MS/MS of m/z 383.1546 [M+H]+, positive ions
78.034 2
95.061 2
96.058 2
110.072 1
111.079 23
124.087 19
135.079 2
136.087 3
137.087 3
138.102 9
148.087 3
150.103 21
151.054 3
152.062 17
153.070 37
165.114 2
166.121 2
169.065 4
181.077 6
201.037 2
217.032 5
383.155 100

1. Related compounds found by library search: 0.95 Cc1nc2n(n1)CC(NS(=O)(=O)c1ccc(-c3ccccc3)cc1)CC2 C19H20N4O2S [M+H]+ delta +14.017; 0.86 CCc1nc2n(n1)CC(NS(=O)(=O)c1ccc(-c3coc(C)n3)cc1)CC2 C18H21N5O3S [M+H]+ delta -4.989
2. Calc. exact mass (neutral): 382.1463
3. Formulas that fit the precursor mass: C20H22N4O2S (+2.6 ppm), C12H27ClN8S2 (-4.0 ppm), C9H22ClF3N8O3 (+4.6 ppm), C14H27FN4O3S2 (-9.3 ppm), C8H19F5N10S (+10.0 ppm); 114 CHNOPSFCl formulas within 10 ppm
4. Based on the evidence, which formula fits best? C20H22N4O2S
5. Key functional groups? sulfonamide, benzene ring
6. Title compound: N-{2-ethyl-5H,6H,7H,8H-[1,2,4]triazolo[1,5-a]pyridin-6-yl}-[1,1'-biphenyl]-4-sulfonamide
7. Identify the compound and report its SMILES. CCc1nc2n(n1)CC(NS(=O)(=O)c1ccc(-c3ccccc3)cc1)CC2
8. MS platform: Bruker timsTOF Pro 2
9. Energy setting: stepped 20/40/60 eV
10. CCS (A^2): 198.2
